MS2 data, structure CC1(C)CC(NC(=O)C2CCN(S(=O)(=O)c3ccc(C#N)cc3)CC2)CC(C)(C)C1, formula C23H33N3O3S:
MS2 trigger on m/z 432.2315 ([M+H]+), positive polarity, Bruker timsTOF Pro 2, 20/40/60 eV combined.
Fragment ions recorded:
82.066 3
83.086 16
97.102 2
102.035 12
130.041 4
139.149 3
156.175 4
165.996 13
195.023 15
249.070 51
277.065 24
294.092 21
432.232 100
Ion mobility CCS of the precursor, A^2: 212.5
